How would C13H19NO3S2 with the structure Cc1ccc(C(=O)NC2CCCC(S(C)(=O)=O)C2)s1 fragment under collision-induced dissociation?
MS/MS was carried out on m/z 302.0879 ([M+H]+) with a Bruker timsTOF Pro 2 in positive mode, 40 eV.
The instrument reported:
tall [above 30% of base peak]: m/z 125.0060 [C6H5OS+]
medium [5-30%]: m/z 81.0700 [C6H9+]	142.0326 [C6H8NOS+]
short [below 5%]: m/z 79.0542 [C6H7+]	97.0110 [C5H5S+]	99.0263 [C5H7S+]
CCS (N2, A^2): 165.1
